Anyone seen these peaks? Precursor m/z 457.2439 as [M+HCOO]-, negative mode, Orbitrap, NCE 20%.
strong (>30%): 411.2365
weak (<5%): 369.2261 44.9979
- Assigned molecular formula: C22H36O7
- Name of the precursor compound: Grayanotoxin i
- Enter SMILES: CC(=O)OC1C2CCC3C(C)(O)C4CC(O)C(C)(C)C4(O)C(O)CC13CC2(C)O
